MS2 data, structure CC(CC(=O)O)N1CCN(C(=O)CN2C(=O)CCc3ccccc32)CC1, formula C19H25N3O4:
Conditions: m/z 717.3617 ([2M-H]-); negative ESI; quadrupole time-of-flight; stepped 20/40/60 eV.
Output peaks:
LOW ABUNDANCE (≤ 5 %): 85.078; 171.111 | LESS ABUNDANT (5–30 %): 186.057 | ABUNDANT (> 30 %): 358.176
Collision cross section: 259.0
